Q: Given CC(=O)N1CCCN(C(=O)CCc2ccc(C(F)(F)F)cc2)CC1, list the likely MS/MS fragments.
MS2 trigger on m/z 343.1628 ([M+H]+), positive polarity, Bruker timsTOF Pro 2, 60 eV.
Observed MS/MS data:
- Abundant, 30-100%: 133.0454 / 153.0517 / 101.1075 / 100.0760
- Less abundant, 5-30%: 173.0578 / 159.0421 / 84.0811 / 127.0358 / 73.0761
- Low abundance, 0-5%: 72.0444 / 126.0919 / 109.0452 / 151.0358
Ion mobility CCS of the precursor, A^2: 164.7
